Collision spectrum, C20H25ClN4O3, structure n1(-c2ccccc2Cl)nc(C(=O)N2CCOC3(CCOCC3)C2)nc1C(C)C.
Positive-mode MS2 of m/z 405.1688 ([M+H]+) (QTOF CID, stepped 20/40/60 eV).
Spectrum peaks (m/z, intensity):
mass/charge: 97.066, 99.000, 111.000, 139.007, 140.108, 151.006, 179.001, 247.075, 248.060, 266.070, 291.101, 292.098, 309.112, 405.170
abundance: 22, 33, 36, 24, 28, 180, 30, 68, 474, 144, 227, 42, 205, 1000
annotation: C6H9O+, -, C6H4Cl+, -, C8H14NO+, -, -, -, C12H11ClN3O+, -, -, -, C14H18ClN4O2+, C20H26ClN4O3+
CCS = 196.9
